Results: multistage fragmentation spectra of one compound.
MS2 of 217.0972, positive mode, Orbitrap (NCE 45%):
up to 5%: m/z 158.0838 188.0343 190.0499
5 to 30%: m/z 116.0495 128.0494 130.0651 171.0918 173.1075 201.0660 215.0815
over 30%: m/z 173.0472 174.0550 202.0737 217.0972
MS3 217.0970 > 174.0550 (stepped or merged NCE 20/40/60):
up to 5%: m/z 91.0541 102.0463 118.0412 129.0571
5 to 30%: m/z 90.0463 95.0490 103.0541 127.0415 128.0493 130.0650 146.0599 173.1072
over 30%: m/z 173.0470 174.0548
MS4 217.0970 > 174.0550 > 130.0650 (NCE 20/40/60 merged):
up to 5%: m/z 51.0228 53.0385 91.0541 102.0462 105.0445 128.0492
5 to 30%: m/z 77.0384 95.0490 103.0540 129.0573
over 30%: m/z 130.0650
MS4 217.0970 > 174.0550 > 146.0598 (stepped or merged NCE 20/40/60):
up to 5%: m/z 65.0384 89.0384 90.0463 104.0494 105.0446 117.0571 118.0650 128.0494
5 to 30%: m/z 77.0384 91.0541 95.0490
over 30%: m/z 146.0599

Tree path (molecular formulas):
C12H13N2O2+ -(C2H5N)-> C10H8NO2+ -(CO2)-> C9H8N+
C12H13N2O2+ -(C2H5N)-> C10H8NO2+ -(CO)-> C9H8NO+
{"adduct": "[M+H]+", "formula": "C12H12N2O2", "smiles": "CN(C)c1cc(C(=O)O)c2ccccc2n1"}
